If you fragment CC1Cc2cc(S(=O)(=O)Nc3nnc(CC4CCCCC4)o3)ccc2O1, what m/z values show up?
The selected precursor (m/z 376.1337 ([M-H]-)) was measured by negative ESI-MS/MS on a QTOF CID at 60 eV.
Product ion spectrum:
# abundant, >30%
103.9679 / 132.0577 / 148.0530 / 237.0337
# less abundant, 5-30%
132.0322 / 133.0652 / 158.0482 / 158.0604 / 172.0641 / 173.0712 / 195.9946 / 196.0199 / 197.0275 / 221.0032
# low abundance, <5%
145.0400 / 157.0410
